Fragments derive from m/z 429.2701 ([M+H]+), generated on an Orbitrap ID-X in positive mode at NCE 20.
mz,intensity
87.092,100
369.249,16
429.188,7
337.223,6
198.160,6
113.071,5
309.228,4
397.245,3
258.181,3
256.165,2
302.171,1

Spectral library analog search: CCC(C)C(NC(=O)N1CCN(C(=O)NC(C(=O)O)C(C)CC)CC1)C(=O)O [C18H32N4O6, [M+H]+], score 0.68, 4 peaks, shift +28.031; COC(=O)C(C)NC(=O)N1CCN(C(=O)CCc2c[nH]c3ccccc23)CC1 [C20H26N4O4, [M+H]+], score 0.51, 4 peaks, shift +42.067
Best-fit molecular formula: C20H36N4O6
Can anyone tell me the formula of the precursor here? C20H37N4O6+
Does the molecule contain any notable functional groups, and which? ester; methoxy; urea; piperazine
In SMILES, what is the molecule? CCC(C)C(NC(=O)N1CCN(C(=O)NC(C(=O)OC)C(C)CC)CC1)C(=O)OC
